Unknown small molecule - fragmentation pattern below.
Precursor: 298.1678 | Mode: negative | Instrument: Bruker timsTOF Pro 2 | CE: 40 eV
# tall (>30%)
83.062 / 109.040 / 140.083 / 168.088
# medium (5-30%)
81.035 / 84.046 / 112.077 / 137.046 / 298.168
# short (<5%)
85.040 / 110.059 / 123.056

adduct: [M-H]-
formula: C16H21N5O
smiles: C(CCc1nnn[nH]1)C(=O)N(C)C1CCc2ccccc2C1
name: N-methyl-N-(1,2,3,4-tetrahydronaphthalen-2-yl)-4-(1H-1,2,3,4-tetrazol-5-yl)butanamide
